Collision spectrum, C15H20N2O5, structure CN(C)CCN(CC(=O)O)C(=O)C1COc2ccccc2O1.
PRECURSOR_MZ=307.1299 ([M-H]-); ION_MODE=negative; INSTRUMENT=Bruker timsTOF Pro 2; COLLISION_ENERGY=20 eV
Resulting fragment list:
strong (>30%): 145.0983
medium (5-30%): 109.0292 263.1403
weak (<5%): 108.0217 307.1315
CCS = 188.9
